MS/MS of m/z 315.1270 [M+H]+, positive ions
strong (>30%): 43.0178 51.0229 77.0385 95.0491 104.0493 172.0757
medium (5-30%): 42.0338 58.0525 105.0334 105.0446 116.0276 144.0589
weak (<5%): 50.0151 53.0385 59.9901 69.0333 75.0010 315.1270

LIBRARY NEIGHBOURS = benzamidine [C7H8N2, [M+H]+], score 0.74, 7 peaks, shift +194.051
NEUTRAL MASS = 314.1201
CANDIDATE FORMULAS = C16H18N4OS (-1.3 ppm), C10H17F3N4O4 (-1.5 ppm), C13H16F2N4O3 (+2.2 ppm), C10H21Cl2FN6 (+2.7 ppm), C9H15FN10S (+3.6 ppm); 21 CHNOPSFCl formulas within 5 ppm
FORMULA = C16H18N4OS
FRAGMENTS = 172.0757 C11H10NO+; 144.0589 C5H10N3S+; 116.0276 C3H6N3S+; 77.0385 C6H5+
GROUPS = thioether, benzene ring
SMILES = CCn1c(C)nnc1SCc1nc(-c2ccccc2)oc1C
INSTRUMENT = Orbitrap ID-X, MSn scans merged into one pseudo-MS2
COLLISION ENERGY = merged NCE 20/30/40/60
